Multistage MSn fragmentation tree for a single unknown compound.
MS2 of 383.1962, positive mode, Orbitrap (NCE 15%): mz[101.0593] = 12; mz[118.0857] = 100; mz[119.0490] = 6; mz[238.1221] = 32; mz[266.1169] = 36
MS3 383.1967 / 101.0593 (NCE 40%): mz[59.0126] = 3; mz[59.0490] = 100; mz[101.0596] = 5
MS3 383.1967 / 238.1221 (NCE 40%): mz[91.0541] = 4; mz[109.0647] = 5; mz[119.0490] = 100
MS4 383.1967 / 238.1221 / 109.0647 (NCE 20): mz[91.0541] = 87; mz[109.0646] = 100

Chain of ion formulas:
C22H27N2O4+, minus C17H18N2O2 gives C5H9O2+
C22H27N2O4+, minus C6H11NO3 gives C16H16NO+
1. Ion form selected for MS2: [M+H]+
2. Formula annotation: C22H26N2O4
3. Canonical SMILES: c1(C(=O)NC(Cc2ccccc2)C(=O)NCCCC(=O)OC)ccc(C)cc1
